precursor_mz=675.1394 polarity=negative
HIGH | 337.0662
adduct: [2M-H]-
formula: C15H15FN2O4S
precursor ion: C30H29F2N4O8S2-
fragments: 337.0662 C15H14FN2O4S-
instrument: Bruker timsTOF Pro 2
collision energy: 40 eV
ccs: 290.4
